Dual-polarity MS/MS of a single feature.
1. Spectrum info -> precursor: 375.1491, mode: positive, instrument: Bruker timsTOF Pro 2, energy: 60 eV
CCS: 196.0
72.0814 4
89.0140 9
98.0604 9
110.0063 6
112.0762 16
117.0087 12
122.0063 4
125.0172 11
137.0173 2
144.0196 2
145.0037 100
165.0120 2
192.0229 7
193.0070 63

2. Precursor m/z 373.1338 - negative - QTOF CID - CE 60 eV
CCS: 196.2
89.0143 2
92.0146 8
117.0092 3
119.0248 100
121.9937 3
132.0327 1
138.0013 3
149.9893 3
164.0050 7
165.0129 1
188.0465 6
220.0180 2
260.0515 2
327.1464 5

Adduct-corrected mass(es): 374.1418 from 375.1491 as [M+H]+, 374.1411 from 373.1338 as [M-H]-.
{"formula": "C18H22N4O3S", "fragments": "from the [M-H]- precursor, 327.1464 C17H19N4O3-, 188.0465 C9H6N3O2-, 164.0050 C7H4N2OS-, 149.9893 C6H2N2OS-, 119.0248 C6H3N2O-", "smiles": "CSc1[nH]c(=O)c(C(=O)NC2CCC(C(=O)N3CCCC3)C2)cc1C#N"}
